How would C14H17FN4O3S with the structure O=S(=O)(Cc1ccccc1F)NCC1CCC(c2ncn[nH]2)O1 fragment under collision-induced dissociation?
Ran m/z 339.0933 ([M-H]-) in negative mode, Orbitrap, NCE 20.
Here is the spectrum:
* 339.093 (64)
* 319.087 (5)
* 275.131 (2)
* 271.120 (3)
* 255.125 (7)
* 230.029 (5)
* 188.019 (2)
* 173.008 (2)
* 168.013 (8)
* 167.094 (100)
* 108.057 (3)
